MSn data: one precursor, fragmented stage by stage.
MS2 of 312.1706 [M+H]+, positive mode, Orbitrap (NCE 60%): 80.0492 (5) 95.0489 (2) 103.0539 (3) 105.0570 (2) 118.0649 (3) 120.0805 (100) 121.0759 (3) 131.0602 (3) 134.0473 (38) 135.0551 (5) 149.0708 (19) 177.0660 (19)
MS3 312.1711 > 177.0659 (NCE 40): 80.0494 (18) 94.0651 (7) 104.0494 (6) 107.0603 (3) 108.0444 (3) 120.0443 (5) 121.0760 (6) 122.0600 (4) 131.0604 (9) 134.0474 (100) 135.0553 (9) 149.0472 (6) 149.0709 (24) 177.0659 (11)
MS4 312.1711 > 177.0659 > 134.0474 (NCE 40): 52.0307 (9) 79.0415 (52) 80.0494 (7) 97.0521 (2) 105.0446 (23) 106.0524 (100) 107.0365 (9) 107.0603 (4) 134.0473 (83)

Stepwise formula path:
C18H22N3O2+ -(C9H13N)-> C9H9N2O2+ -(C2H3O)-> C7H6N2O+
FORMULA: C18H21N3O2
SMILES: CN(CCCNc1cccc2c1NC(=O)CO2)c1ccccc1
